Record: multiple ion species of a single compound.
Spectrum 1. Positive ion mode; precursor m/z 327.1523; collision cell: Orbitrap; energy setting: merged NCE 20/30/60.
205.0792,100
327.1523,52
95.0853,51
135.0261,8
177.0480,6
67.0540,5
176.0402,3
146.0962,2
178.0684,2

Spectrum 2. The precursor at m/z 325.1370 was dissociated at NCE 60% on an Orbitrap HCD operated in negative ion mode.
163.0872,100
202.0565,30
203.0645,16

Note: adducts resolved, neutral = 326.1450 from 327.1523 as [M+H]+, 326.1443 from 325.1370 as [M-H]-.
1. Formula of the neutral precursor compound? C19H22N2OS
2. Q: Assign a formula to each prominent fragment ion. from the [M+H]+ precursor, 205.0792 C11H13N2S+; 177.0480 C9H9N2S+; 176.0402 C9H8N2S+; 95.0853 C7H11+; 67.0540 C5H7+
3. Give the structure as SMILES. CCc1ccc(-c2csc(NC(=O)C3CC4CCC3C4)n2)cc1
